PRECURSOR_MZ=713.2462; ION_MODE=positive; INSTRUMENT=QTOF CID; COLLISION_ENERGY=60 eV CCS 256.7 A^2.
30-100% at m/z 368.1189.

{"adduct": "[2M+Na]+", "formula": "C18H17F2N3O2", "precursor_ion": "C36H34F4N6NaO4+", "groups": "amide; lactam; benzene ring; pyridine; aryl fluoride", "smiles": "O=C(NC1CCCN(Cc2ccccc2)C1=O)c1ncc(F)cc1F"}
